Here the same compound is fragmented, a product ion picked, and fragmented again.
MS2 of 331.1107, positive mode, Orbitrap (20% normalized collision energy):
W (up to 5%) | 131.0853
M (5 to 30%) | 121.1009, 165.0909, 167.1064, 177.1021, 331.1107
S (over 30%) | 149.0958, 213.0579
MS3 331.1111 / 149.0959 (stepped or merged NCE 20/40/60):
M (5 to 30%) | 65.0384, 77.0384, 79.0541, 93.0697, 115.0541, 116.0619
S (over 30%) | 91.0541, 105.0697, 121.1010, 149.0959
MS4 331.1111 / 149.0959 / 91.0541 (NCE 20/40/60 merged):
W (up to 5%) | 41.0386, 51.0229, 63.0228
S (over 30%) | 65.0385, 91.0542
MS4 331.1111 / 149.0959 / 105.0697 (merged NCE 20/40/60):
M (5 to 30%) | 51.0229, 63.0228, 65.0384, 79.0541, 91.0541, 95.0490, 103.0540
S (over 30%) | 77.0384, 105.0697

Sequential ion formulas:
C17H19N2O3S+, minus C7H6N2O2S gives C10H13O+, minus C3H6O gives C7H7+
C17H19N2O3S+, minus C7H6N2O2S gives C10H13O+, minus C2H4O gives C8H9+
Adduct	[M+H]+
Formula	C17H18N2O3S
Smiles	COc1c(C)cc(S(=O)(=O)n2cnc3ccccc32)c(C)c1C
